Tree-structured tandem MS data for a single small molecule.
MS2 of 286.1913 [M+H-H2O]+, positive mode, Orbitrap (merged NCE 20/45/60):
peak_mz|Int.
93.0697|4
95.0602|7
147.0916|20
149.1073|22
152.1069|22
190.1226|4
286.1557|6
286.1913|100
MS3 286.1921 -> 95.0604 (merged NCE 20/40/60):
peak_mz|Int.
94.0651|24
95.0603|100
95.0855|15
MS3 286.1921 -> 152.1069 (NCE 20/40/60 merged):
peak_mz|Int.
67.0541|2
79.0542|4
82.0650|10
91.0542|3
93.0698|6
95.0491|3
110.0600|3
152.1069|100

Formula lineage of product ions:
C17H24N3O+ -(C12H17NO)-> C5H7N2+
C17H24N3O+ -(C8H10N2)-> C9H14NO+
{"formula": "C17H25N3O2", "smiles": "Cn1nccc1C1OCCC1CN1CC2CC3CC2C1C3O"}
